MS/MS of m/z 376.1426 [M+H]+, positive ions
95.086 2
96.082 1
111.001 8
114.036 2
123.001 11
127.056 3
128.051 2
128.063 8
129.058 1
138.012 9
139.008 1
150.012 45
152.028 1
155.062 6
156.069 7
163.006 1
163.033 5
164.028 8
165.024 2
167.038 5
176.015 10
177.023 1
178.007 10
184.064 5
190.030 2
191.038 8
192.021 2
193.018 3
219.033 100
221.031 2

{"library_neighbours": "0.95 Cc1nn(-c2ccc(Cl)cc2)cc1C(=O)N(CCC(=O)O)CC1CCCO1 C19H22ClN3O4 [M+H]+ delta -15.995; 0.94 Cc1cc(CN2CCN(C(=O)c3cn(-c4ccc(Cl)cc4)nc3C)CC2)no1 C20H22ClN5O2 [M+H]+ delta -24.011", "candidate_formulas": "C11H24Cl2FN7O2 (+0.2 ppm), C19H22ClN3O3 (+0.9 ppm), C13H23ClN7O2P (+3.7 ppm), C17H18F5N3O (-4.5 ppm), C16H22FNO8 (+6.3 ppm); 99 CHNOPSFCl formulas within 10 ppm", "formula": "C19H22ClN3O3", "fragments": "219.033 C11H8ClN2O+; 191.038 C10H8ClN2+; 111.001 C6H4Cl+", "name": "3-{1-[1-(4-chlorophenyl)-3-methyl-1H-pyrazole-4-carbonyl]piperidin-3-yl}propanoic acid", "smiles": "Cc1nn(-c2ccc(Cl)cc2)cc1C(=O)N1CCCC(CCC(=O)O)C1", "instrument": "Bruker timsTOF Pro 2", "collision_energy": "60 eV", "ccs": "191.5"}
